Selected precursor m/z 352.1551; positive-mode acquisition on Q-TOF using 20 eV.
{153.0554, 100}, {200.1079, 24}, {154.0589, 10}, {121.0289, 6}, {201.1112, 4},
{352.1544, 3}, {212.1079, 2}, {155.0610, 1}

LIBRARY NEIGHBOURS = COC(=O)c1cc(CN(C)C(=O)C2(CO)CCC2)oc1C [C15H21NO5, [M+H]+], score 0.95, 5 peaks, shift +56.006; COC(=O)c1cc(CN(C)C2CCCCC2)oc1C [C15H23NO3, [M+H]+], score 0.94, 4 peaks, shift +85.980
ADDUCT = [M+H]+
CANDIDATE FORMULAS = C21H21NO4 (+2.2 ppm), C19H23F2NOS (+2.8 ppm), C8H24Cl2FN9O (+3.8 ppm), C15H22N5O3P (+5.1 ppm), C8H21ClF3N9O (-9.0 ppm); 58 CHNOPSFCl formulas within 10 ppm
FORMULA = C21H21NO4
PRECURSOR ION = C21H22NO4+
FRAGMENTS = 200.1079 C13H14NO+, 153.0554 C8H9O3+, 121.0289 C7H5O2+
SMILES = COC(=O)c1cc(CN(C)C(=O)Cc2ccc3ccccc3c2)oc1C
